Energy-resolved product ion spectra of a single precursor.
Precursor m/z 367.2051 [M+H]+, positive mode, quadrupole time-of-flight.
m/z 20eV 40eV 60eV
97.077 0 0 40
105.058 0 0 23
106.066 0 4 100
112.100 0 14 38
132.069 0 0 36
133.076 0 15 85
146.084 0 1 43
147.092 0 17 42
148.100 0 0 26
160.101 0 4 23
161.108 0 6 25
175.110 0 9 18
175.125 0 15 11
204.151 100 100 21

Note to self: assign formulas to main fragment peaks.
204.151 C12H18N3+; 175.125 C11H15N2+; 161.108 C10H13N2+; 147.092 C9H11N2+; 133.076 C8H9N2+; 112.100 C6H12N2+; 97.077 C5H9N2+
Deduce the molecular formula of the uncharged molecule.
C20H23FN6
Tentative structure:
CCN1CCN(c2ccc(CNc3ncnc4c(F)cccc34)cn2)CC1
